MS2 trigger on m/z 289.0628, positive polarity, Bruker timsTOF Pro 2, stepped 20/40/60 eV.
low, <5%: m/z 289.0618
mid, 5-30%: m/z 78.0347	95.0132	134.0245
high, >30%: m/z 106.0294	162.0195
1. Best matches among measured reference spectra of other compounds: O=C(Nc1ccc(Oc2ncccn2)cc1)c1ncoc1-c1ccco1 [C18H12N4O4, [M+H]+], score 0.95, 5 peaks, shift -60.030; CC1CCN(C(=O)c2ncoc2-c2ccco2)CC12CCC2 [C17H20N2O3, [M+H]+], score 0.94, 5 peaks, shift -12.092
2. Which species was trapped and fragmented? [M+H]+
3. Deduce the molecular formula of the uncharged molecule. C14H9FN2O4
4. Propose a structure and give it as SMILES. O=C(Nc1cc(F)ccc1O)c1ncoc1-c1ccco1
5. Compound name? N-(5-fluoro-2-hydroxyphenyl)-5-(furan-2-yl)-1,3-oxazole-4-carboxamide
